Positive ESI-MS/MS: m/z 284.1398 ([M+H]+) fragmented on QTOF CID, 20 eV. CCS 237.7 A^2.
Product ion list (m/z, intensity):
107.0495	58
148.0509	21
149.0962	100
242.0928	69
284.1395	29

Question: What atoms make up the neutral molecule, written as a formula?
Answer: C16H17N3O2
Question: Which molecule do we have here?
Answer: 2-{[3-(propan-2-yloxy)phenyl]methyl}-2H,3H-[1,2,4]triazolo[4,3-a]pyridin-3-one
Question: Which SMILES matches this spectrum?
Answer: CC(C)Oc1cccc(Cn2nc3ccccn3c2=O)c1
